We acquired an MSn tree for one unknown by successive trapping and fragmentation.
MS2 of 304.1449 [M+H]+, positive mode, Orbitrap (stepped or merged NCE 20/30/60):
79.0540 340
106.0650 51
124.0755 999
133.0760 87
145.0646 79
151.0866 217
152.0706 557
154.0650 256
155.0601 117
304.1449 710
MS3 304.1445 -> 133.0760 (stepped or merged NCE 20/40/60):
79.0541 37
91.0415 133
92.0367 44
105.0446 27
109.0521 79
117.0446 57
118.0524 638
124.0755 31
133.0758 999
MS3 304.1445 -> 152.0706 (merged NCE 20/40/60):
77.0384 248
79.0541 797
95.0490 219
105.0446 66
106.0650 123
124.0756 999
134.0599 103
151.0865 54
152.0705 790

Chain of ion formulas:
C19H18N3O+ -(C11H9NO)-> C8H9N2+
Q: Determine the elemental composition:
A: C19H17N3O
Q: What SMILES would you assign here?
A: c12ccccc1cccc2C=NNC(=O)c1ccc(CC)cn1
